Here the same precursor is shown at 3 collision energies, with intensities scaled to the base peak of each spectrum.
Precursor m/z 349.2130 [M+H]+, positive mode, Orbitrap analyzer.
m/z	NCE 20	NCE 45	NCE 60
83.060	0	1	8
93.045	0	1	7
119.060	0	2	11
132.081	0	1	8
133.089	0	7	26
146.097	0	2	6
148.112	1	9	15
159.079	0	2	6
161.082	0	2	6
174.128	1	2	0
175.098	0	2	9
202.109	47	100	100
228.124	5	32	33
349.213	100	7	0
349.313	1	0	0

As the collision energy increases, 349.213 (C20H25N6+) gives way to 202.109 (C10H12N5+) as the dominant ion.
Fragments	228.124 C12H14N5+, 202.109 C10H12N5+, 148.112 C10H14N+, 133.089 C9H11N+, 119.060 C7H7N2+
Formula	C20H24N6
Smiles	Cc1cnn(-c2cc(N3CCN(c4cccc(C)c4C)CC3)ncn2)c1
